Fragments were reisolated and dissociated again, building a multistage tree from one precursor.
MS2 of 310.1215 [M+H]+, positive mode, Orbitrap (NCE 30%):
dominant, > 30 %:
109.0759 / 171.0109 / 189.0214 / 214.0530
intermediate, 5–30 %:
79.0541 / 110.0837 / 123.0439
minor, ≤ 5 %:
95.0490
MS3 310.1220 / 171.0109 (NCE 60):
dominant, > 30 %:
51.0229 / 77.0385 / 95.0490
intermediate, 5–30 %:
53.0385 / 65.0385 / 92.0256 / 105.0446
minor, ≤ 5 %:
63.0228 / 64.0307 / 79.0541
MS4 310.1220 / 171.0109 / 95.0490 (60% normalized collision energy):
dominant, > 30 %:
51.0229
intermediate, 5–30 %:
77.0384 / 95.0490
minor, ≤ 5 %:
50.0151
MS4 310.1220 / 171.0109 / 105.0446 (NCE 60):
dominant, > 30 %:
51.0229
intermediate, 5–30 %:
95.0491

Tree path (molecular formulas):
C14H20N3O3S+, minus C7H13N3 gives C7H7O3S+, minus CO2S gives C6H7O+
Formula	C14H19N3O3S
Smiles	COc1ccccc1S(=O)(=O)N(C)Cc1cnn(C)c1C
